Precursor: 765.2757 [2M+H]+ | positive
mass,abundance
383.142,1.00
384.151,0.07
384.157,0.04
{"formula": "C18H20F2N2O5", "instrument": "Bruker timsTOF Pro 2", "collision_energy": "20 eV", "ccs": "272.0"}
